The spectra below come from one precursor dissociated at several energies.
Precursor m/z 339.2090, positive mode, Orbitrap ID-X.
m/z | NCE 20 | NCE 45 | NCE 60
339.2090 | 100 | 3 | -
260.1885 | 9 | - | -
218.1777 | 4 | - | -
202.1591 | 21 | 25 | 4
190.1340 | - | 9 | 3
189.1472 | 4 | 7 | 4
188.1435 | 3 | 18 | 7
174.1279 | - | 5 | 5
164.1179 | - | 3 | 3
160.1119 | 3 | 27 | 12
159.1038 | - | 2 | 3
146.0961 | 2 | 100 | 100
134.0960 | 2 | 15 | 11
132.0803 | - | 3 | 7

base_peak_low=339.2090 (C18H31N2O2S+); base_peak_high=146.0961 (C10H12N+)
{"adduct": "[M+H]+", "fragments": "202.1591 C14H20N+; 188.1435 C13H18N+; 160.1119 C11H14N+; 146.0961 C10H12N+; 134.0960 C9H12N+", "formula": "C18H30N2O2S", "smiles": "O=S(=O)(CC(C)C)NCCc1ccc2c(c1)CCCN2CCC"}
